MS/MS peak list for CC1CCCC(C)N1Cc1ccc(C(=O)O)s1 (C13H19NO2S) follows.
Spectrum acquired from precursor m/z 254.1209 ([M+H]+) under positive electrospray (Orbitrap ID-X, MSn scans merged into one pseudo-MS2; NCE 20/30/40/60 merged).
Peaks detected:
44.9793  6
53.0385  7 C4H5+
85.0105  8 C4H5S+
97.0105  22 C5H5S+
112.1120  15 C7H14N+
113.0054  40 C5H5OS+
141.0003  100 C6H5O2S+
254.1212  23 C13H20NO2S+
